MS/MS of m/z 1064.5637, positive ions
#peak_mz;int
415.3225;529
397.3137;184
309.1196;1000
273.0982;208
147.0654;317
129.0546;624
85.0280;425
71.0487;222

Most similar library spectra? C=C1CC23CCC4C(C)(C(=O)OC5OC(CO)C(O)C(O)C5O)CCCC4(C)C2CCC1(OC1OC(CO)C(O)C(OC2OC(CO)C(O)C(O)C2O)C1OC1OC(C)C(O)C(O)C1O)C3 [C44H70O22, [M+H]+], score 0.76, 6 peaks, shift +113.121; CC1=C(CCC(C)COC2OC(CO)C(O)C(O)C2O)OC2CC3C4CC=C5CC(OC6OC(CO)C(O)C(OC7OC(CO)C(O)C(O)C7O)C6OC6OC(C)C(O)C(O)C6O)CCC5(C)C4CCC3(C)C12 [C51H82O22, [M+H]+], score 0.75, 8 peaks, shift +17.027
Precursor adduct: [M+NH4]+
Which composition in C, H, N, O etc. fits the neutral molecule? C51H82O22
Interpreted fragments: 415.3225 C27H43O3+; 309.1196 C12H21O9+; 129.0546 C6H9O3+
Calculate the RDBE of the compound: 11
Which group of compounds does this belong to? Steroids and steroid derivatives
Give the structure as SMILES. CC1CCC2(OC1)OC1CC3C4CC=C5CC(OC6OC(CO)C(OC7OC(CO)C(O)C(OC8OC(CO)C(O)C(O)C8O)C7O)C(O)C6OC6OC(C)C(O)C(O)C6O)CCC5(C)C4CCC3(C)C1C2C
Give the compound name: Zingiberen newsaponin
Commonly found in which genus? Dioscorea
MS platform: Orbitrap ID-X
Collision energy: stepped or merged NCE 15/20/60
